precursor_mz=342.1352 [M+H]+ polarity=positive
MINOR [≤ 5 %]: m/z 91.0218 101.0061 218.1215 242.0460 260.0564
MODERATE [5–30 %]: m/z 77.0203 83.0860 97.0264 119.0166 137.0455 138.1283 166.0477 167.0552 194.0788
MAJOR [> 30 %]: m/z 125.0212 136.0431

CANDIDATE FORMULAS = C14H22F3NO3S (+2.0 ppm), C9H17F6N5O2 (-2.1 ppm), C20H23NS2 (+2.1 ppm), C16H23NO5S (-5.2 ppm); 58 CHNOPSFCl formulas within 10 ppm
FORMULA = C14H22F3NO3S
GROUPS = amide, sulfone, trifluoromethyl
SMILES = O=C(CCC(F)(F)F)N(C1CCCCC1)C1CCS(=O)(=O)C1
INSTRUMENT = Bruker timsTOF Pro 2
COLLISION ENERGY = 40 eV
CCS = 169.9
